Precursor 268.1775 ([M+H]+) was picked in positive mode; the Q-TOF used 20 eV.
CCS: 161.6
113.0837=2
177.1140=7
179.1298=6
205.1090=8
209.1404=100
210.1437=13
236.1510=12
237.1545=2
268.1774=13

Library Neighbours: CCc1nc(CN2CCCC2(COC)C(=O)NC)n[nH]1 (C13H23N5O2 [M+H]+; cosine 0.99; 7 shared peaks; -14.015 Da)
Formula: C12H21N5O2
Fragments: 236.1510 C11H18N5O+; 209.1404 C10H17N4O+; 205.1090 C10H13N4O+
Rdbe: 5
Smiles: CNC(=O)C1(COC)CCCN1Cc1nc(C)n[nH]1
